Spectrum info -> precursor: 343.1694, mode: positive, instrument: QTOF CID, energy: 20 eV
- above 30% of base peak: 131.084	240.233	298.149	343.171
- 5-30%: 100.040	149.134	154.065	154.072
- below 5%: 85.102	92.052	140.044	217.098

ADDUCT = [M+H]+
FORMULA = C16H26N2O4S
FRAGMENTS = 298.149 C15H24NO3S+; 149.134 C11H17+; 100.040 C4H6NO2+
RDBE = 5
SMILES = NC(=O)C1CN(S(=O)(=O)CC2C3CC4CC(C3)CC2C4)CCO1
